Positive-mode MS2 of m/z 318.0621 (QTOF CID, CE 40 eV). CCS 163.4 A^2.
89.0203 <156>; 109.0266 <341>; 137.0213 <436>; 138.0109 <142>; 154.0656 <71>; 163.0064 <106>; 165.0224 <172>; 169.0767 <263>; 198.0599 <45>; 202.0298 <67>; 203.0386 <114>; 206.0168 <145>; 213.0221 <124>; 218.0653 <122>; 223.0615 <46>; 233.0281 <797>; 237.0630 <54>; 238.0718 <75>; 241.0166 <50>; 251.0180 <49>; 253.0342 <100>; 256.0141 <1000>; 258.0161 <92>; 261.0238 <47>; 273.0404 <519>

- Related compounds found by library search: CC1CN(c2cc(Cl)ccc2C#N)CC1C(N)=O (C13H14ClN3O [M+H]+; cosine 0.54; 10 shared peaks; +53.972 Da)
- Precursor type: [M+H]+
- Elemental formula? C13H11ClF3N3O
- What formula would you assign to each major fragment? 273.0404 C12H9ClF3N2+, 256.0141 C12H6ClF3N+, 253.0342 C12H8ClF2N2+, 233.0281 C12H7ClFN2+, 138.0109 C7H5ClN+, 137.0213 C5H4F3O+, 109.0266 C4H4F3+, 89.0203 C4H3F2+
- Name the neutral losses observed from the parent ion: CH3NO (formamide (or NH3 + CO)) to 273.0404
- Which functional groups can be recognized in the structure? amide, aniline nitrogen, nitrile, benzene ring, pyrrolidine, trifluoromethyl, aryl chloride
- 2D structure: N#Cc1ccc(Cl)cc1N1CC(C(N)=O)C(C(F)(F)F)C1
- Substance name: (3S,4S)-1-(5-chloro-2-cyanophenyl)-4-(trifluoromethyl)pyrrolidine-3-carboxamide
